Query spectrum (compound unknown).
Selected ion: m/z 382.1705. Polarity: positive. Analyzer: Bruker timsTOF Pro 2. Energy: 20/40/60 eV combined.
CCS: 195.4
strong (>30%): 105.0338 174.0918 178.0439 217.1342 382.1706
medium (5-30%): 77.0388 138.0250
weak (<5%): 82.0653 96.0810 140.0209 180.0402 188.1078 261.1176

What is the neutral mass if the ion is [M+H]+? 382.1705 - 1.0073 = 381.1632 Da.
formula_candidates=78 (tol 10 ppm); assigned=C20H23N5OS; error=+2.3 ppm; rdbe=12
Fragment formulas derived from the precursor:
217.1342 C13H17N2O+, loss of C7H7N3S
178.0439 C8H8N3S+, loss of C12H16N2O
174.0918 C11H12NO+, loss of C9H12N4S
138.0250 C6H6N2S+, loss of C14H18N3O
105.0338 C7H5O+, loss of C13H19N5S; benzoyl
Name: N-(1-{[4-(1-methyl-1H-pyrazol-4-yl)-1,3-thiazol-2-yl]methyl}piperidin-4-yl)benzamide; Formula: C20H23N5OS; SMILES: C(=O)(NC1CCN(Cc2nc(-c3cnn(C)c3)cs2)CC1)c1ccccc1
